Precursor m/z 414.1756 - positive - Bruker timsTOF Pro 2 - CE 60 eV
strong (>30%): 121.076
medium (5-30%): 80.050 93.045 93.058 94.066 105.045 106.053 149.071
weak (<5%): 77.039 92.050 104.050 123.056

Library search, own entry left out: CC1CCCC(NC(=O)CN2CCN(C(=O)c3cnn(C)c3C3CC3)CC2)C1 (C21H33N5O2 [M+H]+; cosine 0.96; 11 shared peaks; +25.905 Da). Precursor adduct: [M+H]+. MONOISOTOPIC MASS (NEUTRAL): 413.1675. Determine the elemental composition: C18H22F3N5O3. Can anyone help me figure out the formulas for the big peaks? 149.071 C8H9N2O+, 121.076 C7H9N2+, 105.045 C6H5N2+, 94.066 C6H8N+, 93.045 C5H5N2+. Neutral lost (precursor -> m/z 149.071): C10H14F3N3O2. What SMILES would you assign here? COC1(c2nc(CC(F)(F)F)no2)CCN(C(=O)c2cnn(C)c2C2CC2)CC1.
